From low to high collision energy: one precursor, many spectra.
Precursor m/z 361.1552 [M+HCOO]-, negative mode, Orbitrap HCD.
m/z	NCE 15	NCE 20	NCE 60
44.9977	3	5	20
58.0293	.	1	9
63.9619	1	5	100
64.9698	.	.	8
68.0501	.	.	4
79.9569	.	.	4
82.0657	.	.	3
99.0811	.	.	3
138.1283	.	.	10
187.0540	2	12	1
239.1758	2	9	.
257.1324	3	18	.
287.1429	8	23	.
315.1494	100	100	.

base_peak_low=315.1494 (C13H23N4O3S-); base_peak_high=63.9619 (O2S-)
{"fragments": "315.1494 C13H23N4O3S-; 63.9619 O2S-", "formula": "C13H24N4O3S", "smiles": "CCC(CC)C1CC(NS(=O)(=O)c2cn(C)nn2)CCO1"}
